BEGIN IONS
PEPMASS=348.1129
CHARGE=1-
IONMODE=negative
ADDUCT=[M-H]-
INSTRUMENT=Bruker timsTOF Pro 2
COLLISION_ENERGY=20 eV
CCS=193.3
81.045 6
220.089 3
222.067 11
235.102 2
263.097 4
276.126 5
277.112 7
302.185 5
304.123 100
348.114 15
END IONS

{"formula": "C17H20ClN3O3", "neutral_losses": "CO2 (carbon dioxide) to 304.123", "smiles": "CC(C)CN(Cc1cccc(Cl)c1)C(=O)c1cc(C(=O)O)nn1C", "name": "5-{[(3-chlorophenyl)methyl](2-methylpropyl)carbamoyl}-1-methyl-1H-pyrazole-3-carboxylic acid"}
